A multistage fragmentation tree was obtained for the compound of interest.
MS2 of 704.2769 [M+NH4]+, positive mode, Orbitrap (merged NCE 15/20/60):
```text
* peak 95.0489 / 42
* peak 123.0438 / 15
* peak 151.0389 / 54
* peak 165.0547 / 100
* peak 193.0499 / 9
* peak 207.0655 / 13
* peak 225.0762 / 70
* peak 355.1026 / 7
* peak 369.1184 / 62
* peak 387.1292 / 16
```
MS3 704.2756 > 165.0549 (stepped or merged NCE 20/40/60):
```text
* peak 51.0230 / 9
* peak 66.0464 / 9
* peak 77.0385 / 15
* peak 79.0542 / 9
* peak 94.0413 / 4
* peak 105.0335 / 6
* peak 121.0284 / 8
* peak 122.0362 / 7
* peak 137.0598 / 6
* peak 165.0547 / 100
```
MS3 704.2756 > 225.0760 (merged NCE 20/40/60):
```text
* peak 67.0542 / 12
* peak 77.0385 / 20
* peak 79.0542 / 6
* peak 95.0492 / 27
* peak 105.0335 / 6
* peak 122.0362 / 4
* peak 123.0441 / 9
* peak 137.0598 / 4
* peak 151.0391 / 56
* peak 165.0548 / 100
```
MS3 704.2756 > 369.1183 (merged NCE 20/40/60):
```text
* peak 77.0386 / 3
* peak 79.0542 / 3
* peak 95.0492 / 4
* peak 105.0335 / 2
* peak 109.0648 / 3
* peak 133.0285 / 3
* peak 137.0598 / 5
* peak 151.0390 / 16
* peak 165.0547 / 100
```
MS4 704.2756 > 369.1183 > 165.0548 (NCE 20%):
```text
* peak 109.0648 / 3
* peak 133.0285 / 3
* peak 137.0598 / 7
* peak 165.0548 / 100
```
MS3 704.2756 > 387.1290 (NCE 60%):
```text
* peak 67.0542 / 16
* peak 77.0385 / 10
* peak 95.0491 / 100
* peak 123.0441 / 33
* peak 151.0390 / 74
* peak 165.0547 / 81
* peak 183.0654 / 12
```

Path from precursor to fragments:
C31H46NO17+ -(C22H37NO14)-> C9H9O3+
C31H46NO17+ -(C20H33NO12)-> C11H13O5+
C31H46NO17+ -(C14H25NO8)-> C17H21O9+ -(C8H12O6)-> C9H9O3+
C31H46NO17+ -(C14H23NO7)-> C17H23O10+
What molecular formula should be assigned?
C31H42O17
Class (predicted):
Lipids and lipid-like molecules > Saccharolipids
Classify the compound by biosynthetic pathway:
Terpenoids; Monoterpenoids
Structure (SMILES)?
CC=C1C(OC2OC(CO)C(O)C(O)C2O)OC=C(C(=O)OC)C1CC(=O)OCC1OC(OCCc2ccc(O)cc2)C(O)C(O)C1O
Exam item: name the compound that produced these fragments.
Nuezhenide
Has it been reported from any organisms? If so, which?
Ligustrum lucidum, Ligustrum japonicum, Syringa vulgaris, Fraxinus excelsior, among others
